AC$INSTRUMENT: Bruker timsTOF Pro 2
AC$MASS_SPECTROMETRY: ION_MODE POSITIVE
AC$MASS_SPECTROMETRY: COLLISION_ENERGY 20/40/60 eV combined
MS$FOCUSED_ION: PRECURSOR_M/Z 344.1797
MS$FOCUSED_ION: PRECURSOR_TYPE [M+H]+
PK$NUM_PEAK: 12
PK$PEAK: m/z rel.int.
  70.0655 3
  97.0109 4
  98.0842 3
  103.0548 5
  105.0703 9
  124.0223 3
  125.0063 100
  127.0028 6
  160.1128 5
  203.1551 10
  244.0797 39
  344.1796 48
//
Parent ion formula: C19H26N3OS+. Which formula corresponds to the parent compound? C19H25N3OS. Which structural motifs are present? amide; tertiary amine; benzene ring; piperazine; thiophene. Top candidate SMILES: Cc1ccc(C(=O)NC(CN2CCN(C)CC2)c2ccccc2)s1. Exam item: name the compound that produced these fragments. 5-methyl-N-[2-(4-methylpiperazin-1-yl)-1-phenylethyl]thiophene-2-carboxamide.
